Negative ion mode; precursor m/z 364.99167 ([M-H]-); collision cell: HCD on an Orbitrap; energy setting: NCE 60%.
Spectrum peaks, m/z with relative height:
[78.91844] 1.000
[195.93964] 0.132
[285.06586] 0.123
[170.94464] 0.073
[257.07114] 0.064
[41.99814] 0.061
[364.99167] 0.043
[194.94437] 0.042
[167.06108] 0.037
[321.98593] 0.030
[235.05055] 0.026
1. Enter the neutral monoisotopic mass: 366.0004
2. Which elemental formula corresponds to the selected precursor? C18H10BrN2O2-
3. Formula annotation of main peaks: 285.06586 C18H9N2O2-, 257.07114 C17H9N2O-, 170.94464 C6H4BrO-, 78.91844 Br-, 41.99814 CNO-
4. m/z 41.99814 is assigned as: CNO-
5. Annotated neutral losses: BrH (hydrogen bromide) to 285.06586
6. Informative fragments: 78.91844 = bromide; 41.99814 = cyanate
7. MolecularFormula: C18H11BrN2O2
8. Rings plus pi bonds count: 14
9. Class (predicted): Organoheterocyclic compounds > Pyridines and derivatives > Phenylpyridines
10. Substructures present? phenol; nitrile; benzene ring; pyridine; aryl bromide
11. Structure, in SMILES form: N#Cc1c(-c2ccccc2)cc(-c2cc(Br)ccc2O)[nH]c1=O
12. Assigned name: TCS PIM-1 1
